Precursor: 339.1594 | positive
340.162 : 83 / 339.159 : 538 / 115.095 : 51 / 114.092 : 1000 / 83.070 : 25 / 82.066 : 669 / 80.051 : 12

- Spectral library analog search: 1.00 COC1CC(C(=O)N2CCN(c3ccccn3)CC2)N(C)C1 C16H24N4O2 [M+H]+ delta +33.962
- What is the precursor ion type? [M+H]+
- neutral_monoisotopic_mass: 338.1510
- Formula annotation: C16H23ClN4O2
- Major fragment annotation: 114.092 C6H12NO+, 82.066 C5H8N+
- Output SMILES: COC1CC(C(=O)N2CCN(c3ccc(Cl)cn3)CC2)N(C)C1
- Instrument: Bruker timsTOF Pro 2
- CE: stepped 20/40/60 eV
- CCS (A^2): 179.8
